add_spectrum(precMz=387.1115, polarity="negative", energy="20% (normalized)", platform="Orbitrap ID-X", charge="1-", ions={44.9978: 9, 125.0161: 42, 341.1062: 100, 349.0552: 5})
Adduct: [M+HCOO]-
Formula: C19H19ClN2O2
Precursor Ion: C20H20ClN2O4-
Fragments: 341.1062 C19H18ClN2O2-, 125.0161 C7H6Cl-
Smiles: CCN1C(=O)CCc2cc(NC(=O)Cc3ccccc3Cl)ccc21
